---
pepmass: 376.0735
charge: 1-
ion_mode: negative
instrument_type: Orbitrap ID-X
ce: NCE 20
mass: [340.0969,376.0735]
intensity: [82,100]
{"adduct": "[M+Cl]-", "candidate_formulas": "C17H24ClNS2 (+0.7 ppm), C17H16ClN5O (-0.7 ppm), C15H12FN7O2 (+1.3 ppm), C8H18F3N3O8 (-1.5 ppm); 36 CHNOPSFCl formulas within 5 ppm", "formula": "C17H16ClN5O", "precursor_ion": "C17H16Cl2N5O-", "smiles": "O=C(NCc1cccc(Cl)c1)NCc1ccnc(-n2ccnc2)c1"}
